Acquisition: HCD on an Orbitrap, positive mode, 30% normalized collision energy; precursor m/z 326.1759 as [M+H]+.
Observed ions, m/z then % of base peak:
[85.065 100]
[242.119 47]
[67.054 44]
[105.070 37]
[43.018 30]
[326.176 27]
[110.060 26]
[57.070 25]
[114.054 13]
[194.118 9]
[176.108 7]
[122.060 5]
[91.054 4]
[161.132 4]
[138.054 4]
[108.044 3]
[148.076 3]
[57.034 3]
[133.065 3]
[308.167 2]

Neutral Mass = 325.1678
Fragments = 242.119 C15H16NO2+, 85.065 C5H9O+, 67.054 C5H7+
Diagnostic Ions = 91.054 = benzyl/tropylium, 57.070 = butyl cation
Formula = C20H23NO3
Groups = amide; benzene ring
Name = N-[4-(oxolan-2-ylmethoxy)phenyl]-3-phenylpropanamide
Smiles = c1ccc(CCC(=O)Nc2ccc(OCC3CCCO3)cc2)cc1
